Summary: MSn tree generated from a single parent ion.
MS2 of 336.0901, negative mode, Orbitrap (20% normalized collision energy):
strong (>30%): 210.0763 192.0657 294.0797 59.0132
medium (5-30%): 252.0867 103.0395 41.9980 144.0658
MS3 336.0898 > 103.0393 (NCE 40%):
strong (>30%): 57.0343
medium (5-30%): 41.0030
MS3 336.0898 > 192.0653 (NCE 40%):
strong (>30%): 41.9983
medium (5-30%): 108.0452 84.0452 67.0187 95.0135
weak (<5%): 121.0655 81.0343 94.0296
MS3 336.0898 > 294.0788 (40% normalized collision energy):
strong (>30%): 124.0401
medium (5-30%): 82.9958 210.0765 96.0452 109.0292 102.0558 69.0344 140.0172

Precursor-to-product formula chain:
C16H18NO5S- -(C6H8O2S)-> C10H10NO3-
C16H18NO5S- -(C2H2O)-> C14H16NO4S-
1. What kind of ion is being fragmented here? [M-H]-
2. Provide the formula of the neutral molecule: C16H19NO5S
3. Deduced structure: CC(=O)OC(C)(C)C(=O)NCC(O)(c1ccco1)c1cccs1
